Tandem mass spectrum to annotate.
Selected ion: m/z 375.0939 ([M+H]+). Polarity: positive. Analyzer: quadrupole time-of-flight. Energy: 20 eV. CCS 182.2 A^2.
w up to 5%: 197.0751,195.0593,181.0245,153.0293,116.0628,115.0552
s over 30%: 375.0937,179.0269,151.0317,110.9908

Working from [M+H]+: M = 375.0939 - 1.0073 = 374.0866 Da.
Accurate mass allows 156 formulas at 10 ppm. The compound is C19H19ClN2O2S (+2.8 ppm, 11 rings plus double bonds).
Explained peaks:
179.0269 C8H7N2OS+, loss of C11H13ClO
151.0317 C7H7N2S+, loss of C12H13ClO2
116.0628 C9H8+, loss of C10H12ClN2O2S
115.0552 C9H7+, loss of C10H13ClN2O2S
110.9908 C5H3OS+, loss of C14H17ClN2O
This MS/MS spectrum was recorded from O=C(c1ccsc1)N1CCN(C(=O)C2(c3cccc(Cl)c3)CC2)CC1, which has the formula C19H19ClN2O2S.
